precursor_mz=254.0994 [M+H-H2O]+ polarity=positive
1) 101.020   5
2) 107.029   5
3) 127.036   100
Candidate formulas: C6H15F2N7OS (0.0 ppm), C16H17NOS (-1.5 ppm), C13H15F2NO3 (+2.5 ppm); 23 CHNOPSFCl formulas within 10 ppm. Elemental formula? C13H15F2NO3. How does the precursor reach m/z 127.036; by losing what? C6H9NO2. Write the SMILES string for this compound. CCC(=O)N(CCC(=O)O)Cc1cccc(F)c1F. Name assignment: 3-{N-[(2,3-difluorophenyl)methyl]propanamido}propanoic acid. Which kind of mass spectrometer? Bruker timsTOF Pro 2. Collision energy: 60 eV.
